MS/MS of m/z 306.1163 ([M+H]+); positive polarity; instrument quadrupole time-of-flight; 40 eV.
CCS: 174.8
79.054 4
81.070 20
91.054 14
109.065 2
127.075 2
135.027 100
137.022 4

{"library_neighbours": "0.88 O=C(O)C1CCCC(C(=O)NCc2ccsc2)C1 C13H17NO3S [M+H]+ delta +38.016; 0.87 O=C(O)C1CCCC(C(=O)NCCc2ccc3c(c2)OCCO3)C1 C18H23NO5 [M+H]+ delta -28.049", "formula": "C16H19NO3S", "diagnostic_ions": "91.054 = benzyl/tropylium", "rdbe": "8", "smiles": "O=C(O)C1CCC(NC(=O)C2CSc3ccccc32)CC1", "name": "4-(2,3-dihydro-1-benzothiophene-3-amido)cyclohexane-1-carboxylic acid"}
